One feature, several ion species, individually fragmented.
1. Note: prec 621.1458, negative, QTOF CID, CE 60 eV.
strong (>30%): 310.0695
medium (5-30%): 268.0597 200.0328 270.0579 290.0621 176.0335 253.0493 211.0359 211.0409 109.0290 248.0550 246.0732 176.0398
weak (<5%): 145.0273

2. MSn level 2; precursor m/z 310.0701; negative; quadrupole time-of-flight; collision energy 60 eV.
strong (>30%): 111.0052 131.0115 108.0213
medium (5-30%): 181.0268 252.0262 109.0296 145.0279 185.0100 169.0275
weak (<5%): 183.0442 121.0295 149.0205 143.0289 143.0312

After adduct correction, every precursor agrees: 311.0765 from 621.1458 as [2M-H]-, 311.0774 from 310.0701 as [M-H]-.
Formula	C15H12F3NO3
Fragments	from the [2M-H]- precursor, 310.0695 C15H11F3NO3-; 268.0597 C13H9F3NO2-; 246.0732 C14H10F2NO-; 200.0328 C9H5F3NO-; 109.0290 C6H5O2-
Smiles	CN(Cc1cc(F)c(F)c(F)c1)C(=O)c1cc(O)cc(O)c1
